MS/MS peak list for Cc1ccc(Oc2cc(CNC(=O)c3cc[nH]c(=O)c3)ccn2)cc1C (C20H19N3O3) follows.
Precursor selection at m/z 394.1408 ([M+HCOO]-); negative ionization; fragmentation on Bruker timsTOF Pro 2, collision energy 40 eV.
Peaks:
strong (>30%): 348.1353 [C20H18N3O3-] 94.0304 [C5H4NO-]
medium (5-30%): 198.0915 [C13H12NO-] 253.0981 [C15H13N2O2-] 121.0656 [C8H9O-] 198.0976
weak (<5%): 306.1332
Collision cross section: 185.9
